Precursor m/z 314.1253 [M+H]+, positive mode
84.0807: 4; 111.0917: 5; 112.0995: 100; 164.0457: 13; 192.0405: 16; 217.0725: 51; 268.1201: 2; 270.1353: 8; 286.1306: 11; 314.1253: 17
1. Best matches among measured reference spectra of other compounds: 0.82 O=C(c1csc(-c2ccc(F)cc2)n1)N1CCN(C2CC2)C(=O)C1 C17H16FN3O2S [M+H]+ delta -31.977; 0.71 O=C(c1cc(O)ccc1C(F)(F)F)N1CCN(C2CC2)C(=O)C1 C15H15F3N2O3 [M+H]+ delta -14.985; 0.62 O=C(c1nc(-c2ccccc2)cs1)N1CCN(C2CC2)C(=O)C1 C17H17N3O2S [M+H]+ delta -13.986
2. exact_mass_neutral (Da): 313.1175
3. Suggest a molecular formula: C15H15N5O3
4. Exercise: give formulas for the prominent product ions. 286.1306 C14H16N5O2+; 270.1353 C14H16N5O+; 217.0725 C10H9N4O2+; 112.0995 C6H12N2+; 111.0917 C6H11N2+
5. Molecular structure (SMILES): O=C(c1cc2c(=O)nc[nH]c2cn1)N1CCN(C2CC2)C(=O)C1
6. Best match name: 1-cyclopropyl-4-{4-oxo-3H,4H-pyrido[3,4-d]pyrimidine-6-carbonyl}piperazin-2-one
7. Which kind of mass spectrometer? Orbitrap ID-X
8. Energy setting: NCE 30%
